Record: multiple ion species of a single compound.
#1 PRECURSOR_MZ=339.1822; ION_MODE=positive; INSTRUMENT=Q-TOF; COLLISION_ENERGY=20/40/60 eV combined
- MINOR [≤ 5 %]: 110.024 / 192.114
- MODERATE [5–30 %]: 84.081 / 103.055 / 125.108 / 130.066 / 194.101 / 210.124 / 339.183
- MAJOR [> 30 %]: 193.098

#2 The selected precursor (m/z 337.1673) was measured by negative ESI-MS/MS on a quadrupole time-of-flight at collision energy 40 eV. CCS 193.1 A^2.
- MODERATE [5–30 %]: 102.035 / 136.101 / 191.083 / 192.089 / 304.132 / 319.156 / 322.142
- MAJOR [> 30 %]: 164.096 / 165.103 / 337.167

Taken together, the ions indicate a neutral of 338.1749 from 339.1822 as [M+H]+, 338.1746 from 337.1673 as [M-H]-.
Predicted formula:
C19H22N4O2
Write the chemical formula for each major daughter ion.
from the [M-H]- precursor, 322.142 C18H18N4O2-; 304.132 C18H16N4O-; 165.103 C9H13N2O-; 164.096 C9H12N2O-; 136.101 C8H12N2-
Which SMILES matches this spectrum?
CC(C)(C)c1nc(C)c(C(=O)NC(C)c2cccc(C#N)c2)c(=O)[nH]1
State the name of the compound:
2-tert-butyl-N-[1-(3-cyanophenyl)ethyl]-4-methyl-6-oxo-1,6-dihydropyrimidine-5-carboxamide
